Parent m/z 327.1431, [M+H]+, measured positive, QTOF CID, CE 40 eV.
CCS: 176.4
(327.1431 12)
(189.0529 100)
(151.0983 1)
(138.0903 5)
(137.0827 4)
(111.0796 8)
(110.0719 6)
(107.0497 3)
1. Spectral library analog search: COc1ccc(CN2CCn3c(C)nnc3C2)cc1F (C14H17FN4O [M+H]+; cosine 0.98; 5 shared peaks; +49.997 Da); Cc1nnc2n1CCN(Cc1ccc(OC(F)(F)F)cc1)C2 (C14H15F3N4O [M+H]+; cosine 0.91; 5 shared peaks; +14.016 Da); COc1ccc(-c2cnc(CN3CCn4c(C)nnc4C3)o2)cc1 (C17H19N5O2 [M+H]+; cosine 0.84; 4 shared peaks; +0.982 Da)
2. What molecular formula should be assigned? C15H17F3N4O
3. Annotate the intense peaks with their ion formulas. 189.0529 C9H8F3O+, 137.0827 C6H9N4+, 107.0497 C7H7O+
4. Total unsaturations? 8
5. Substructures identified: tertiary amine, benzene ring, trifluoromethyl
6. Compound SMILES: Cc1nnc2n1CCN(Cc1ccc(OCC(F)(F)F)cc1)C2
